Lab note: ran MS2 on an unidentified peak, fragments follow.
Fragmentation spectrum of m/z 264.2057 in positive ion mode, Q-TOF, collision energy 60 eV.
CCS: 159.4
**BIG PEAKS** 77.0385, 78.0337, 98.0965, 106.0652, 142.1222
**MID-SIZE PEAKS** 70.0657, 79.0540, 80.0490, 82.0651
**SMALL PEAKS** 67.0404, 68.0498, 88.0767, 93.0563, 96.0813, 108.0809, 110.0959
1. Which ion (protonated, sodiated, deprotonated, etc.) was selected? [M+H]+
2. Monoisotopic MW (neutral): 263.1998
3. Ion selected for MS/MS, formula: C15H26N3O+
4. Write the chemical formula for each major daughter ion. 142.1222 C8H16NO+; 106.0652 C7H8N+; 98.0965 C6H12N+; 78.0337 C5H4N+; 77.0385 C6H5+
5. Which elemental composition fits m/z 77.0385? C6H5+
6. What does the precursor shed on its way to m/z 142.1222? C7H10N2
7. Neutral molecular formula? C15H25N3O
8. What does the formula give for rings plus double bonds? 5
9. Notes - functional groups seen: alcohol, secondary amine, tertiary amine, pyridine, piperidine
10. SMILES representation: CC(NCC1CCN(CCO)CC1)c1cccnc1
